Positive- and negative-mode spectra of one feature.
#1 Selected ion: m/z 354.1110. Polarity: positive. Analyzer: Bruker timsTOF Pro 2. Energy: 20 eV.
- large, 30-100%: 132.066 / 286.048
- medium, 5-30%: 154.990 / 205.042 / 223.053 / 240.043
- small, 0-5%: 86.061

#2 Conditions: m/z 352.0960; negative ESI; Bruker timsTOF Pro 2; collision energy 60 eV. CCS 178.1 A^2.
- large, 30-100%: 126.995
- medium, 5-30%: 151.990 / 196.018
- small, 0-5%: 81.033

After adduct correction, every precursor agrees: 353.1037 from 354.1110 as [M+H]+; 353.1033 from 352.0960 as [M-H]-.
formula: C17H20ClNO5
fragments: from the [M+H]+ precursor, 286.048 C12H13ClNO5+, 240.043 C11H11ClNO3+, 223.053 C12H12ClO2+, 154.990 C7H4ClO2+, 132.066 C5H10NO3+
smiles: O=C(O)C1CN(C(=O)c2cc(Cl)ccc2OC2CCCC2)CCO1
